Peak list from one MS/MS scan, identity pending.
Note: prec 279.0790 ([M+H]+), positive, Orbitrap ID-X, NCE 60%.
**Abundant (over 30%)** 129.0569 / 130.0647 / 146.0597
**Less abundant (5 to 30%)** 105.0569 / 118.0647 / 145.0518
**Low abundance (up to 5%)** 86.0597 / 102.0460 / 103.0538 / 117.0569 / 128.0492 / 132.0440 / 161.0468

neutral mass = 278.0725
precursor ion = C13H15N2O3S+
fragments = 130.0647 C9H8N+; 129.0569 C9H7N+; 86.0597 C4H8NO+
formula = C13H14N2O3S
rdbe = 8
groups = sulfonamide; benzene ring; pyridine; morpholine
smiles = O=S(=O)(c1cccc2cnccc12)N1CCOCC1
